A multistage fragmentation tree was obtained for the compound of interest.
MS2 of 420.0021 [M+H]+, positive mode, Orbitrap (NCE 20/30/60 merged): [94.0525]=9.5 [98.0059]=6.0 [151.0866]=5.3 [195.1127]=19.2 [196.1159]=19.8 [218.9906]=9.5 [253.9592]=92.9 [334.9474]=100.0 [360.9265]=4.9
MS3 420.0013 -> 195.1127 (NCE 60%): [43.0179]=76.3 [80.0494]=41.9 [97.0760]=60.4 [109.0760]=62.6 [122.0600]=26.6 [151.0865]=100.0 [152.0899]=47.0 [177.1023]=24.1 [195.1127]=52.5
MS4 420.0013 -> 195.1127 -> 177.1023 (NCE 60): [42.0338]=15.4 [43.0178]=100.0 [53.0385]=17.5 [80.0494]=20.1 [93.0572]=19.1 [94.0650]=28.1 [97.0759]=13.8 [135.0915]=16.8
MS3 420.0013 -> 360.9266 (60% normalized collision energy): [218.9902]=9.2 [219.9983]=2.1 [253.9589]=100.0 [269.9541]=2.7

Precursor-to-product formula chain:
C15H16Cl2N3O3S2+ -(C3H9N)-> C12H7Cl2N2O3S2+
Molecular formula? C15H15Cl2N3O3S2. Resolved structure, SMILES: CCCNC(=O)NS(=O)(=O)c1cnccc1Sc1ccc(Cl)c(Cl)c1.
